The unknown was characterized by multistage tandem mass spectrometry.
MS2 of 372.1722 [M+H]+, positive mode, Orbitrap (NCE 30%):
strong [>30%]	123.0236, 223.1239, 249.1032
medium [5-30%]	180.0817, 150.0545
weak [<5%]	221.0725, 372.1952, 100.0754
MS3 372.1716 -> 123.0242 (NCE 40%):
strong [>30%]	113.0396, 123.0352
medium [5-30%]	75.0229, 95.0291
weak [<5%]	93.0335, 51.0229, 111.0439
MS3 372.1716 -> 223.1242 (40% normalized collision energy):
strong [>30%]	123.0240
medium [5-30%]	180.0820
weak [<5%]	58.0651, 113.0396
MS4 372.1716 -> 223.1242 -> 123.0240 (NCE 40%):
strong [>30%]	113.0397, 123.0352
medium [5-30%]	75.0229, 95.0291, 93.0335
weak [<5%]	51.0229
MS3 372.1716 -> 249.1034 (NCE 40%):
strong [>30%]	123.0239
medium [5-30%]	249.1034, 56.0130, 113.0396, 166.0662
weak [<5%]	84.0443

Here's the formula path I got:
C20H23FN3O3+ -(C13H19N3O2)-> C7H4FO+
C20H23FN3O3+ -(C8H7NO2)-> C12H16FN2O+ -(C5H12N2)-> C7H4FO+
C20H23FN3O3+ -(C7H9NO)-> C13H14FN2O2+
- Give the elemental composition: C20H22FN3O3
- Please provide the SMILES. N1(C(=O)c2cccc(F)c2)CCCN(C(=O)Nc2ccccc2OC)CC1
